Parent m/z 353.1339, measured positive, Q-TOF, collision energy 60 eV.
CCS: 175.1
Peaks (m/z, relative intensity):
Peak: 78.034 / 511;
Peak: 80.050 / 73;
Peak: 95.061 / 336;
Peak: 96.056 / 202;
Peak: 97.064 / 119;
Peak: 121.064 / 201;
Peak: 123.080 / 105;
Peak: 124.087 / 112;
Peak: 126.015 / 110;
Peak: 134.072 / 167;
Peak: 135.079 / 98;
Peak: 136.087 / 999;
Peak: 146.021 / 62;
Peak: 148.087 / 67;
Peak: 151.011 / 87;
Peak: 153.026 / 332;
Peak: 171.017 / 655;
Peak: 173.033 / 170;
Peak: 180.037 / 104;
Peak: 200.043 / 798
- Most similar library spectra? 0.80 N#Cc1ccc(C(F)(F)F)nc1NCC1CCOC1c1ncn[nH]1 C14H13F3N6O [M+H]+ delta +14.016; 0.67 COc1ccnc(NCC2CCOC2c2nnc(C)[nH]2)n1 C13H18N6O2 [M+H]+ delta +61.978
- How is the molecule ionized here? [M+H]+
- Formula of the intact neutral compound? C15H15F3N6O
- Functional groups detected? nitrile; pyridine; trifluoromethyl
- Please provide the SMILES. Cc1nnc(C2OCCC2CNc2ccc(C(F)(F)F)c(C#N)n2)[nH]1
